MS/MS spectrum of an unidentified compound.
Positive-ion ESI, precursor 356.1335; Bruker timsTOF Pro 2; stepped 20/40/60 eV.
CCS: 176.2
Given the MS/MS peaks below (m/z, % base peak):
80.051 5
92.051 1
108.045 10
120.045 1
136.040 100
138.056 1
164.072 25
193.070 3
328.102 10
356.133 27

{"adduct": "[M+H]+", "precursor_ion": "C15H17F3N5O2+", "formula": "C15H16F3N5O2", "rdbe": "9", "groups": "amide, pyridine, trifluoromethyl", "smiles": "n1nc2n(c1C(F)(F)F)CCN(C(=O)c1ccc(C)nc1OCC)C2", "name": "2-ethoxy-6-methyl-3-[3-(trifluoromethyl)-5H,6H,7H,8H-[1,2,4]triazolo[4,3-a]pyrazine-7-carbonyl]pyridine"}
